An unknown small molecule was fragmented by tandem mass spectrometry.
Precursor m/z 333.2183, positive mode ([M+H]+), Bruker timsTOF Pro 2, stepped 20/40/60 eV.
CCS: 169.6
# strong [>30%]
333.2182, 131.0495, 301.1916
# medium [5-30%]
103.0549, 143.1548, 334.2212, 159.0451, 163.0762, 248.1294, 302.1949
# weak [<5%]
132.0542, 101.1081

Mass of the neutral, [M+H]+ basis: 333.2183 - 1.0073 = 332.2110 Da
Exam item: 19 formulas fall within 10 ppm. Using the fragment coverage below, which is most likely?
C12H28N8OS +1.0 ppm, 50%
C19H28N2O3 +3.1 ppm, 87%
C14H29ClN6O +5.7 ppm, 50%
The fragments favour C19H28N2O3 (+3.1 ppm; RDBE 7).
Breaking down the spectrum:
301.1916 C18H25N2O2+, loss of methanol (CH4O)
248.1294 C14H18NO3+, loss of C5H11N
163.0762 C10H11O2+, loss of C9H18N2O
159.0451 C10H7O2+, loss of C9H22N2O
143.1548 C8H19N2+, loss of C11H10O3
131.0495 C9H7O+, loss of C10H22N2O2
103.0549 C8H7+, loss of C11H22N2O3
101.1081 C5H13N2+, loss of C14H16O3
Observed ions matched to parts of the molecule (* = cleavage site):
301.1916 *C(=O)c1ccccc1CCC(=O)N1CCCN(C(C)C)CC1
163.0762 *CCc1ccccc1C(=O)OC
159.0451 *C(=O)CCc1ccccc1C(*)=O
143.1548 *N1CCCN(C(C)C)CC1
What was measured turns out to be COC(=O)c1ccccc1CCC(=O)N1CCCN(C(C)C)CC1, i.e. C19H28N2O3.
